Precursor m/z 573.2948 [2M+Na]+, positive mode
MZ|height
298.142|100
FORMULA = C16H21NO3
INSTRUMENT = Bruker timsTOF Pro 2
COLLISION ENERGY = 40 eV
CCS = 240.3
